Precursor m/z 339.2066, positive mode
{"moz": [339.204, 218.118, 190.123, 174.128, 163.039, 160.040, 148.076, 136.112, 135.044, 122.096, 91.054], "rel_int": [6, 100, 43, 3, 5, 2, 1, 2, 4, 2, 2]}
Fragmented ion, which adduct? [M+H]+. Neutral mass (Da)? 338.1994. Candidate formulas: C21H26N2O2 (-0.3 ppm), C11H24F2N8O2 (+0.9 ppm), C13H30N4O4S (+1.6 ppm), C16H29F3N2S (-3.0 ppm); 13 CHNOPSFCl formulas within 5 ppm. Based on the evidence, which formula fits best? C21H26N2O2. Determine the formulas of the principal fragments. 218.118 C13H16NO2+, 190.123 C12H16NO+, 174.128 C12H16N+. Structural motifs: amide; benzene ring. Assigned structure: Cc1cccc(NC(=O)CCCC(=O)Nc2cccc(C)c2C)c1C. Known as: N,N'-bis(2,3-dimethylphenyl)pentanediamide. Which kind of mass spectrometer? Orbitrap ID-X. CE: NCE 30.
